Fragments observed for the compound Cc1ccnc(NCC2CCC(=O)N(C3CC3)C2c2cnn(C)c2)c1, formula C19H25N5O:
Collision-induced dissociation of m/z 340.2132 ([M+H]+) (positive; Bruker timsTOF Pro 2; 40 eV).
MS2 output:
DOMINANT (> 30 %) at m/z 121.0769 [C7H9N2+].
INTERMEDIATE (5–30 %) at m/z 92.0504 [C6H6N+] 133.0766 [C8H9N2+] 220.1451 [C12H18N3O+].
MINOR (≤ 5 %) at m/z 147.0921 [C9H11N2+] 163.0870 [C9H11N2O+] 175.0867 [C10H11N2O+].
Ion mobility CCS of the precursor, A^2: 180.8
